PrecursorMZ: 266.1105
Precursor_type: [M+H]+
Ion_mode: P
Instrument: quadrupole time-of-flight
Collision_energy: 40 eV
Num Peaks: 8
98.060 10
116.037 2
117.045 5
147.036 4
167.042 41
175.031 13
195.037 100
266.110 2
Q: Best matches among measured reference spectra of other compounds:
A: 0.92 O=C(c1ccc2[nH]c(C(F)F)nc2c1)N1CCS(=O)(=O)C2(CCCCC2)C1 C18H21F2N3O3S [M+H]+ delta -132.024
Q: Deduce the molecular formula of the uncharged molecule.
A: C13H13F2N3O
Q: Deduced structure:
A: c1(C(=O)N2CCCC2)ccc2[nH]c(C(F)F)nc2c1
